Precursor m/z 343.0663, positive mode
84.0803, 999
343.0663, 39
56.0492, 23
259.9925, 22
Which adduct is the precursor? [M+H]+. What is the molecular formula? C14H19IN2. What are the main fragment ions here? 84.0803 C5H10N+. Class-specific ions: 84.0803 = tetrahydropyridinium (piperidine type). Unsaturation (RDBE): 6. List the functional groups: secondary amine, tertiary amine, benzene ring, piperidine. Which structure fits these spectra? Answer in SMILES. C1CN(C2CCCNC2)Cc2cccc(I)c21. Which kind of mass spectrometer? Orbitrap ID-X. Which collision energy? NCE 30%.
